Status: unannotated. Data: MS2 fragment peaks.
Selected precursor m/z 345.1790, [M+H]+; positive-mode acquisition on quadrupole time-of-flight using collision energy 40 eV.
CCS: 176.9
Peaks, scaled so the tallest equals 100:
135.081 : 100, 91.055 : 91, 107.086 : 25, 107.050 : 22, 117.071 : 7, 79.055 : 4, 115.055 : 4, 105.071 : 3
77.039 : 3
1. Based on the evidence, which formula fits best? C17H23F3N2O2
2. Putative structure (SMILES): c1cccc(CNC2CCC(C(F)(F)F)N(C(C)=O)C2)c1OCC
